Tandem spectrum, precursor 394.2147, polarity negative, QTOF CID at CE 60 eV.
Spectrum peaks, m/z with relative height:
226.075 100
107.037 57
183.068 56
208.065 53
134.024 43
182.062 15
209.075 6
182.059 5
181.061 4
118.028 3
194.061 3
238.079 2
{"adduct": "[M-H]-", "fragments": "226.075 C13H10N2O2-, 183.068 C12H9NO-, 107.037 C6H5NO-", "formula": "C23H29N3O3", "rdbe": "11", "groups": "amide; methoxy; aniline nitrogen; benzene ring", "smiles": "C1CCCN(C(=O)CCNC(=O)c2ccccc2Nc2ccc(OC)cc2)CC1"}
